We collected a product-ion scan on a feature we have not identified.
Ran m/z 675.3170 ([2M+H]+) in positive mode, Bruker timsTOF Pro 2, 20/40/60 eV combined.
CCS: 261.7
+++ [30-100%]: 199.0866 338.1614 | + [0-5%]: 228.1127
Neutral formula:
C18H19N5O2
Suggested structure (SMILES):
Cc1cc(C)n(-c2ccc(C(=O)NCc3nnc(C4CC4)o3)cc2)n1
What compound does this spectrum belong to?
N-[(5-cyclopropyl-1,3,4-oxadiazol-2-yl)methyl]-4-(3,5-dimethyl-1H-pyrazol-1-yl)benzamide
